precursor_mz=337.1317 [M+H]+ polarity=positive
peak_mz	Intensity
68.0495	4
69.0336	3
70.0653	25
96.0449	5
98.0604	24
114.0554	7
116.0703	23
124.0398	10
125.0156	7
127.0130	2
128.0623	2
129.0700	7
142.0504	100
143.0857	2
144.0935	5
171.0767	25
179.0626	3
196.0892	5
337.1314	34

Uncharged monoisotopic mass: 336.1241
Which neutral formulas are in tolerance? C17H21ClN2O3 (+1.1 ppm), C16H21N2O4P (+1.6 ppm), C14H21FO8 (+7.1 ppm); 65 CHNOPSFCl formulas within 10 ppm
Suggest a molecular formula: C17H21ClN2O3
Annotated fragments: 171.0767 C7H11N2O3+, 142.0504 C6H8NO3+, 116.0703 C5H10NO2+, 98.0604 C5H8NO+, 70.0653 C4H8N+
What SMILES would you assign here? O=C(O)C1CCN(C(=O)NCC(c2ccc(Cl)cc2)C2CC2)C1
MS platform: Bruker timsTOF Pro 2
Energy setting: stepped 20/40/60 eV
Collision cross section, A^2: 176.7
